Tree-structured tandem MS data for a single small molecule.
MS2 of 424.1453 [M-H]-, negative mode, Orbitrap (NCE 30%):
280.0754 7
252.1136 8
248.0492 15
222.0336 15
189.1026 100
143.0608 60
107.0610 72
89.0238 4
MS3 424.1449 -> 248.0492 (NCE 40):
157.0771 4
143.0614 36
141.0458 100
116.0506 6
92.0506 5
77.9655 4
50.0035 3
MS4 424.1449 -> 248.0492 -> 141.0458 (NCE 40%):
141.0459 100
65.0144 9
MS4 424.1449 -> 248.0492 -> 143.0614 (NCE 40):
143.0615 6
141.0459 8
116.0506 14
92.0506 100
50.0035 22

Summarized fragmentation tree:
C21H22N5O3S- -(C10H12N2O)-> C11H10N3O2S- -(C2H5NO2S)-> C9H5N2-
C21H22N5O3S- -(C10H12N2O)-> C11H10N3O2S- -(C2H3NO2S)-> C9H7N2-
Q: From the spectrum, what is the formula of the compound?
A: C21H23N5O3S
Q: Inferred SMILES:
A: Cc1ccc(NC(=O)C2CCCN(S(=O)(=O)c3cnn(-c4ccccc4)c3)C2)nc1
